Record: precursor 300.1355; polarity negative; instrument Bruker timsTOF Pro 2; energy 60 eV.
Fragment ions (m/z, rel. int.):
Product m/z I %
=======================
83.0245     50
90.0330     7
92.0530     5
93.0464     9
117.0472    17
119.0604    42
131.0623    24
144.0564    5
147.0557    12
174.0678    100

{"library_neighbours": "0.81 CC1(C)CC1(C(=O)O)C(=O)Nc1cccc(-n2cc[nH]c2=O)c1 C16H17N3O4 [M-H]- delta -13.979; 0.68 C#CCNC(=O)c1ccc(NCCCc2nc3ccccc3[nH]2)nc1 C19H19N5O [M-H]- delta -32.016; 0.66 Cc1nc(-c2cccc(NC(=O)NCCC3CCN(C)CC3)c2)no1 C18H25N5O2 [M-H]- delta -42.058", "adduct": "[M-H]-", "candidate_formulas": "C16H19N3O3 (+0.4 ppm), C11H22F3N3OS (-2.6 ppm), C13H26ClF2NS (-4.9 ppm), C9H16FN9O2 (+5.6 ppm), C11H25FNO5P (-8.8 ppm); 30 CHNOPSFCl formulas within 10 ppm", "formula": "C16H19N3O3", "precursor_ion": "C16H18N3O3-", "fragments": "174.0678 C9H8N3O-, 131.0623 C8H7N2-, 83.0245 C3H3N2O-", "name": "2-(1-hydroxycyclopentyl)-N-[3-(2-oxo-2,3-dihydro-1H-imidazol-1-yl)phenyl]acetamide", "smiles": "c1(-n2cc[nH]c2=O)cccc(NC(=O)CC2(O)CCCC2)c1"}
